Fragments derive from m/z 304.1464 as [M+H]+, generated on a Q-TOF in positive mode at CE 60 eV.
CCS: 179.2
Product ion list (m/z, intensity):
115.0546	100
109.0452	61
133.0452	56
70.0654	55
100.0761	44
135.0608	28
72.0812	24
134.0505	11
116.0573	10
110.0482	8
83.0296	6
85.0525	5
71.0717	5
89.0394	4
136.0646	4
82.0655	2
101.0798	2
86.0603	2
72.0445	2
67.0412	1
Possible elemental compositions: C13H19F2N3O3 (-1.1 ppm), C16H18FN3O2 (+2.7 ppm), C11H18F5N3O (+7.0 ppm), C9H23F2N5S2 (+9.3 ppm), C10H23ClFN3O4 (+9.9 ppm); 27 CHNOPSFCl formulas within 10 ppm. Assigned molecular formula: C16H18FN3O2. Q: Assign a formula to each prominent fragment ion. 133.0452 C9H6F+, 115.0546 C9H7+, 109.0452 C7H6F+. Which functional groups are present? tertiary amine; benzene ring; morpholine; aryl fluoride. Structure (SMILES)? CN1CCOC(c2noc(C3(c4ccccc4F)CC3)n2)C1.
